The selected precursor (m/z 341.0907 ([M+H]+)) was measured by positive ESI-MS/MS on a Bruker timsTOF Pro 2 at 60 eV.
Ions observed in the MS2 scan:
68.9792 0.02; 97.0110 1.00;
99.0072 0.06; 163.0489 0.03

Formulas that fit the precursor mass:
C14H17FN4OS2 (+1.9 ppm), C11H21N2O6PS (-7.0 ppm), C8H17ClF4N6S (-7.6 ppm); 96 CHNOPSFCl formulas within 10 ppm
Based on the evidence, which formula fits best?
C14H17FN4OS2
Q: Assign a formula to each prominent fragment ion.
97.0110 C5H5S+
Which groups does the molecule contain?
amide, tertiary amine, pyrrolidine, thiophene
Candidate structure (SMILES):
CN(CC1CC(F)CN1Cc1cccs1)C(=O)c1cnns1
